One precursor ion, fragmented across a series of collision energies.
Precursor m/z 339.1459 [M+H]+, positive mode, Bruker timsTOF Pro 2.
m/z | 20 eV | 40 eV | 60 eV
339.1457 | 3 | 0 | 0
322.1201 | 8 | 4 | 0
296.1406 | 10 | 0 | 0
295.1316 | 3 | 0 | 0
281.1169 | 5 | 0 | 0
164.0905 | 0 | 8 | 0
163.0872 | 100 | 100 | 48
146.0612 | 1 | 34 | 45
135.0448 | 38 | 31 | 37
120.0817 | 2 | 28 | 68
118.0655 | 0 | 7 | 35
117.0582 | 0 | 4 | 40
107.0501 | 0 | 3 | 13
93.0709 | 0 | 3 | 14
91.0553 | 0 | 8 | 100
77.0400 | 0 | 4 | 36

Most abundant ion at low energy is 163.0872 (C9H11N2O+); at high energy it is 91.0553 (C7H7+).
FRAGMENTS: 163.0872 C9H11N2O+, 146.0612 C9H8NO+, 120.0817 C8H10N+, 118.0655 C8H8N+, 117.0582 C8H7N+, 107.0501 C7H7O+, 93.0709 C7H9+, 91.0553 C7H7+
FORMULA: C18H18N4O3
SMILES: COc1ccc(-c2nc(CNc3ccc(C(N)=O)c(C)c3)no2)cc1
